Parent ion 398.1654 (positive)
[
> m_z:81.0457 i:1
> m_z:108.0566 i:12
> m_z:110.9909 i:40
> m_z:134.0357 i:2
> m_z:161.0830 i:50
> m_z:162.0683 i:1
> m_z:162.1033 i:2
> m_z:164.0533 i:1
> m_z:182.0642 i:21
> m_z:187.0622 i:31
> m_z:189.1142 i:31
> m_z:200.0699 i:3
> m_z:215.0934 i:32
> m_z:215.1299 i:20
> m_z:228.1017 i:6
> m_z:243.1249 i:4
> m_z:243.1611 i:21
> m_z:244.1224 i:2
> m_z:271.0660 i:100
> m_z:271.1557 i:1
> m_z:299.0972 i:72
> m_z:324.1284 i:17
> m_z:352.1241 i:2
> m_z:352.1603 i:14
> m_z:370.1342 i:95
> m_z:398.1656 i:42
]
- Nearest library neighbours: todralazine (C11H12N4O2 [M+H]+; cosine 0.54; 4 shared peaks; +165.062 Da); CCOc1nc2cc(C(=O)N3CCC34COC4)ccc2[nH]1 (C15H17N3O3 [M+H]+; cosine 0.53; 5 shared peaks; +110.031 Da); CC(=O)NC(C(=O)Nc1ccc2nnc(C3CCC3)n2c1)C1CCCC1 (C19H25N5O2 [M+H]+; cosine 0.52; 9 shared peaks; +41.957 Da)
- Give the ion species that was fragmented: [M+H]+
- Neutral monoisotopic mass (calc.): 397.1572
- Which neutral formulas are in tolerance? C28H19N3 (+0.6 ppm), C20H23N5O2S (+2.2 ppm), C13H27ClF3N3O5 (-2.5 ppm), C10H24F4N7O3P (-8.3 ppm), C17H24ClF4N3O (+9.4 ppm); 107 CHNOPSFCl formulas within 10 ppm
- What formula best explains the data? C20H23N5O2S
- Connectivity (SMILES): CC(C)C(NC(=O)c1cccs1)C(=O)Nc1ccc2nnc(C3CCC3)n2c1
- Which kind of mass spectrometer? Bruker timsTOF Pro 2
- Energy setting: 40 eV
- CCS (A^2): 204.0
